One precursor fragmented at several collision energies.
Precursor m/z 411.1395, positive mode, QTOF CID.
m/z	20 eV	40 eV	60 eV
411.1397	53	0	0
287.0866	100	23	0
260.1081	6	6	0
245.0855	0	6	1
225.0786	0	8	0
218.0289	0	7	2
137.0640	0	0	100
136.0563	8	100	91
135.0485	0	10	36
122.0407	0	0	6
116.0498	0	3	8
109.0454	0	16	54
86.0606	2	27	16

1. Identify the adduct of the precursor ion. [M+H]+
2. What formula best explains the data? C19H23FN2O5S
3. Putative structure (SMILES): COc1ccc(OCCNc2ccc(F)c(S(=O)(=O)N3CCOCC3)c2)cc1
4. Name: 4-fluoro-N-[2-(4-methoxyphenoxy)ethyl]-3-(morpholine-4-sulfonyl)aniline
